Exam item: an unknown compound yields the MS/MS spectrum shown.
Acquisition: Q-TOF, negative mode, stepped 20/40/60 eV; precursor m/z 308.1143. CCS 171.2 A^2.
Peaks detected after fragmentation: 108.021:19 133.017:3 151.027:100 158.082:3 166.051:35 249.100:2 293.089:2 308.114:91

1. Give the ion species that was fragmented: [M-H]-
2. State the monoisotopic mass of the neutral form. 309.1212
3. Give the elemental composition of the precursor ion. C15H18NO6-
4. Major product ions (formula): 166.051 C8H8NO3-; 151.027 C7H5NO3-; 108.021 C6H4O2-
5. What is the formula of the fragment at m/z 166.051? C8H8NO3-
6. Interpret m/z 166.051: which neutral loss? C7H10O3
7. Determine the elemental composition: C15H19NO6
8. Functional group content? carboxylic acid, amide, phenol, methoxy, benzene ring
9. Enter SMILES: COc1ccc(O)c(C(=O)NCC2(C(=O)O)CCOCC2)c1
